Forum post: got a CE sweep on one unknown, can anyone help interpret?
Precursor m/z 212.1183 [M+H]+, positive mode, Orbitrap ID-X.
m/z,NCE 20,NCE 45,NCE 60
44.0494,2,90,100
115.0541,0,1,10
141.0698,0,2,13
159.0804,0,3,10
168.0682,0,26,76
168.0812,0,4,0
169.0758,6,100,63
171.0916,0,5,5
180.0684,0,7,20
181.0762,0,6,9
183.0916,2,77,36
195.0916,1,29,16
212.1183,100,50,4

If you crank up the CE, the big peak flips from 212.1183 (C13H14N3+) to 44.0494 (C2H6N+).
Fragments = 195.0916 C13H11N2+, 183.0916 C12H11N2+, 180.0684 C12H8N2+, 169.0758 C11H9N2+, 168.0682 C11H8N2+, 44.0494 C2H6N+
Formula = C13H13N3
Smiles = c1cnc2cc3c(cc2n1)C1CNCC3C1
Name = Varenicline
